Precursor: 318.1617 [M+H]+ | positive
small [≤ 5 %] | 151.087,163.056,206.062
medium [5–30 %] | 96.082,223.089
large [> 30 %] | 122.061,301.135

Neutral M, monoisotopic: 317.1540. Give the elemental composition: C17H20FN3O2. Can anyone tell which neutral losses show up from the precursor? H3N (ammonia) to 301.135. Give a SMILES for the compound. C(NC(=O)c1ccc(C)n1C)C(Cc1ccc(F)cc1)C(N)=O. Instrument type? Bruker timsTOF Pro 2. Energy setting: 20 eV. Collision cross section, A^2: 175.4.
